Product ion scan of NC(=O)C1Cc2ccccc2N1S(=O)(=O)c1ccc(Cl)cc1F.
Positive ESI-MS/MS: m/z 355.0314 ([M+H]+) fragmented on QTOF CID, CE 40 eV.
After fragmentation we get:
Big peaks: 118.066 [C8H8N+]
Mid-size peaks: 144.986, 192.953 [C6H3ClFO2S+]
Small peaks: 128.990 [C6H3ClF+], 162.079
Collision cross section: 172.9
